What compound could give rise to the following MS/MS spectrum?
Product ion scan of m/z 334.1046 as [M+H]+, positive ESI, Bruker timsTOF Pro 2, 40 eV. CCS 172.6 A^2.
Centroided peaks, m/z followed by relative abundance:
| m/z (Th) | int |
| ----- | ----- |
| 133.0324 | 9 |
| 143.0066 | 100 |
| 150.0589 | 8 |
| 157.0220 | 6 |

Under [M+H]+, neutral M equals 334.1046 - 1.0073 = 333.0973 Da.
Of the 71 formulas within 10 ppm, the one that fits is C15H21ClFNO2S (+2.3 ppm, RDBE 5).
Assigned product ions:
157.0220 C8H7ClF+, loss of C7H15NO2S
150.0589 C5H12NO2S+, loss of C10H10ClF
133.0324 C5H9O2S+, loss of C10H13ClFN
Observed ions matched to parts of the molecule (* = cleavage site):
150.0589 *NC1CCCS(=O)(=O)C1
133.0324 *C1CCCS(=O)(=O)C1
Our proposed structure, CC(C)(CNC1CCCS(=O)(=O)C1)c1cccc(Cl)c1F, matches the formula C15H21ClFNO2S.
